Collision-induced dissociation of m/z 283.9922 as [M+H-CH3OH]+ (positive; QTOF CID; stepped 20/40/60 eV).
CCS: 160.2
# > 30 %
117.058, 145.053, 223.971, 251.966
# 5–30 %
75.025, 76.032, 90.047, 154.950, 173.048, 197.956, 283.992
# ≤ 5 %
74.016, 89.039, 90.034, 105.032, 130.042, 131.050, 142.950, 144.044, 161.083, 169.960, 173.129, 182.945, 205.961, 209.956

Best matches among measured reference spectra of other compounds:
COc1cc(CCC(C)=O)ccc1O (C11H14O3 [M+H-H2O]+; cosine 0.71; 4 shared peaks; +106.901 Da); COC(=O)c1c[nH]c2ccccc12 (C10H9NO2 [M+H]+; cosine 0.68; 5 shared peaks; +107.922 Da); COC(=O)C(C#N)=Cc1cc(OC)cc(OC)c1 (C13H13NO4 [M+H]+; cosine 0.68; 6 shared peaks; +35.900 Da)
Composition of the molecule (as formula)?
C12H14BrNO4
In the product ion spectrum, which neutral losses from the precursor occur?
CH4O (methanol) to 251.966
In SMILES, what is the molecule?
COC(=O)c1ccc(Br)cc1NC(=O)C(C)OC
